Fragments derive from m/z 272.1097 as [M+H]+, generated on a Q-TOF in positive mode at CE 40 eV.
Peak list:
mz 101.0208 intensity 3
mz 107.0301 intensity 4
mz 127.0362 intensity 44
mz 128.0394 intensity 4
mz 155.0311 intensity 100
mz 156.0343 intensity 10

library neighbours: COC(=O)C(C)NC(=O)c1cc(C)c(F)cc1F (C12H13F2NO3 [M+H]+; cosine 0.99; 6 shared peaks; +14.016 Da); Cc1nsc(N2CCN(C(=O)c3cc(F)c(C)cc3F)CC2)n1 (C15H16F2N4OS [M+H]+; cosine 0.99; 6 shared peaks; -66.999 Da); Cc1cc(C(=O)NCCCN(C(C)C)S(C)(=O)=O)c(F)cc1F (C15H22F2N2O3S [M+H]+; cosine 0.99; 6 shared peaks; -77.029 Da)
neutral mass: 271.1020
formula: C13H15F2NO3
fragments: 155.0311 C8H5F2O+; 127.0362 C7H5F2+
groups: carboxylic acid; amide; benzene ring; aryl fluoride
smiles: CCCN(CC(=O)O)C(=O)c1cc(F)c(C)cc1F
